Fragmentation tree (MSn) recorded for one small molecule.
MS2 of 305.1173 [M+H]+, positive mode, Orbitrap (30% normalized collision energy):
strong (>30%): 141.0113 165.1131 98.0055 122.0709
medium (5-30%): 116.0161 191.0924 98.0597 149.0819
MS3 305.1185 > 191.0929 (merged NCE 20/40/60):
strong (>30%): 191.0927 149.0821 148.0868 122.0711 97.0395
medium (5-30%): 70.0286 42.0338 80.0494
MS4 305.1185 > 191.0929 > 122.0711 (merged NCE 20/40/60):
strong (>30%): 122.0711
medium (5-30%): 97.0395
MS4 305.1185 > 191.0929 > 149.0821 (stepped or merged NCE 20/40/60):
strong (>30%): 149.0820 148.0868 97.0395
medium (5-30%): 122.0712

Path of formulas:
C13H17N6OS+ -(C4H6N2S)-> C9H11N4O+ -(C3H3NO)-> C6H8N3+
C13H17N6OS+ -(C4H6N2S)-> C9H11N4O+ -(C2H2O)-> C7H9N4+
Formula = C13H16N6OS
Smiles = O=C(NCc1nccs1)N1CCN(c2ncccn2)CC1
